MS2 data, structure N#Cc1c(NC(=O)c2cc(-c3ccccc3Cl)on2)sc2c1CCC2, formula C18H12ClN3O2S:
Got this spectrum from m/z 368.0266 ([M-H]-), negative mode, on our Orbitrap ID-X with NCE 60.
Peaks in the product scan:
-----
41.0027 | 0.66
65.9979 | 0.47
136.0219 | 0.17
145.0763 | 0.66
187.0326 | 1.00
-----
